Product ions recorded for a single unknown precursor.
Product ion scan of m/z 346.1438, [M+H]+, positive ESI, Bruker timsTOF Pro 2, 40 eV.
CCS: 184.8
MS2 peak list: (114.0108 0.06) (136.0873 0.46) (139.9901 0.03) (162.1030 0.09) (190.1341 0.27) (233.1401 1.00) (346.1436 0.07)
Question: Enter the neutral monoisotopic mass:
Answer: 345.1356
Question: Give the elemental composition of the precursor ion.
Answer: C17H21ClN5O+
Question: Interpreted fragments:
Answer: 233.1401 C12H17N4O+, 190.1341 C11H16N3+, 136.0873 C7H10N3+
Question: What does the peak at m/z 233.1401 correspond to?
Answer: C12H17N4O+
Question: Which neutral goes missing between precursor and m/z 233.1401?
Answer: C5H4ClN
Question: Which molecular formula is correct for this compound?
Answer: C17H20ClN5O
Question: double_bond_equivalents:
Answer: 10
Question: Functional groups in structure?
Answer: amide, pyridine, piperidine, pyrimidine, aryl chloride
Question: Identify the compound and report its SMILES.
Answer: CCc1cc(N2CCC(NC(=O)c3ncccc3Cl)CC2)ncn1
